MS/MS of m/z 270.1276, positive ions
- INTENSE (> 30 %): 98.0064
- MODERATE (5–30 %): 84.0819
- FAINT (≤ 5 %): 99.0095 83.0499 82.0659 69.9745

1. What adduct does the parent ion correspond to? [M+H]+
2. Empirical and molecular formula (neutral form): C12H19N3O2S
3. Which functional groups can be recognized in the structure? urea, pyrrolidine, thiazole
4. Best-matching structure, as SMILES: CCOCC1CCN(C(=O)NCc2nccs2)C1
5. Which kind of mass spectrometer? Bruker timsTOF Pro 2
6. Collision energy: 60 eV
7. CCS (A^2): 162.9
